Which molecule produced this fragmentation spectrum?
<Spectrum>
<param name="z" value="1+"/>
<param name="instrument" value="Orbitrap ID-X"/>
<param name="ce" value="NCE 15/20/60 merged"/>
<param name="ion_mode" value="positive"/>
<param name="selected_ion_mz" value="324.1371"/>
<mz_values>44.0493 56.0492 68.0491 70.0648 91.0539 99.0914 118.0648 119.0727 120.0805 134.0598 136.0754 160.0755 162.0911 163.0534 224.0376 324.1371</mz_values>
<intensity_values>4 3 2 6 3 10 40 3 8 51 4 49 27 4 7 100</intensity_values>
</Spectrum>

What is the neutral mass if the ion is [M+H]+? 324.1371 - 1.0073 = 323.1298 Da.
Accurate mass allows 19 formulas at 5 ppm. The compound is C15H21N3O3S (-1.7 ppm, 7 rings plus double bonds).
Top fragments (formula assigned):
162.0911 C10H12NO+, loss of C5H10N2O2S
160.0755 C10H10NO+, loss of C5H12N2O2S
134.0598 C8H8NO+, loss of C7H14N2O2S
118.0648 C8H8N+, loss of C7H14N2O3S
99.0914 C5H11N2+, loss of C10H11NO3S
Parts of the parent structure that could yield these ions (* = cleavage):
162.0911 *c1ccc2c(c1)CCN2C(C)=O
160.0755 *c1ccc2c(c1)CCN2C(C)=O
118.0648 *c1ccc2c(c1)CCN2*
99.0914 *N1CCCNCC1
This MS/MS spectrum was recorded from CC(=O)N1CCc2cc(S(=O)(=O)N3CCCNCC3)ccc21, which has the formula C15H21N3O3S.
